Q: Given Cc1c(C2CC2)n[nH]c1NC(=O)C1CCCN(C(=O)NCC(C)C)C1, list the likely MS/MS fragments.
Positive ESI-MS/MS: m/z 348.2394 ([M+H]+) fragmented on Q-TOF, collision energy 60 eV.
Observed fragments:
STRONG (> 30 %) at m/z 84.081 [C5H10N+], 136.051 [C6H6N3O+], 138.103 [C7H12N3+], 164.082 [C8H10N3O+].
MEDIUM (5–30 %) at m/z 67.054 [C5H7+], 82.065 [C5H8N+], 94.065 [C6H8N+], 95.060 [C5H7N2+], 96.056 [C4H6N3+], 97.064 [C6H9O+], 110.071 [C5H8N3+], 112.076 [C6H10NO+], 121.076 [C7H9N2+], 123.091 [C7H11N2+], 124.050 [C5H6N3O+], 150.103 [C8H12N3+].
Ion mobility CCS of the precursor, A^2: 187.6
